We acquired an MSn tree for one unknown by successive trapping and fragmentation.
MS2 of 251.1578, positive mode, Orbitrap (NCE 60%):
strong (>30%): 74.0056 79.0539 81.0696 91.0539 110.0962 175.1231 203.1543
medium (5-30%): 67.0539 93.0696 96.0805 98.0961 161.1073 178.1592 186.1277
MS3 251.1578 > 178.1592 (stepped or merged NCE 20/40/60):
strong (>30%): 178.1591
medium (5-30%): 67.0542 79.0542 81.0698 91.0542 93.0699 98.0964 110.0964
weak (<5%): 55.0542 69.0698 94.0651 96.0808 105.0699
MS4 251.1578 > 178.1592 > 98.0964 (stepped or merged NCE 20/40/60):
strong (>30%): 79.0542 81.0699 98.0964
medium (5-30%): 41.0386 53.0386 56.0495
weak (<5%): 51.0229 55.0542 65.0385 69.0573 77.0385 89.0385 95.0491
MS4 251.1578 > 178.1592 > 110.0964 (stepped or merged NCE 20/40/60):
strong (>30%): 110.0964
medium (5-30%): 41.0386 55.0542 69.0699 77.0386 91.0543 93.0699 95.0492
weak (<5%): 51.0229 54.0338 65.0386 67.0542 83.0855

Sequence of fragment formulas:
C14H23N2S+ -(C2H3NS)-> C12H20N+ -(C6H8)-> C6H12N+
C14H23N2S+ -(C2H3NS)-> C12H20N+ -(C5H8)-> C7H12N+
ADDUCT	[M+H]+
FORMULA	C14H22N2S
SMILES	N1=C(SC)NC2=C(CCCC2)C12CCCCC2
